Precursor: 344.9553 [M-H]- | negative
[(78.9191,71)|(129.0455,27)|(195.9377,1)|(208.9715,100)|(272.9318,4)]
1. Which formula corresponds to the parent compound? C11H11BrN2O4S
2. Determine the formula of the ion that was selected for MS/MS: C11H10BrN2O4S-
3. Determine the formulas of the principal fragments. 78.9191 Br-
4. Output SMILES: CN(CCC(=O)O)S(=O)(=O)c1ccc(C#N)c(Br)c1
5. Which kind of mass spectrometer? Bruker timsTOF Pro 2
6. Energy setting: 40 eV
7. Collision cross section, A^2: 164.0
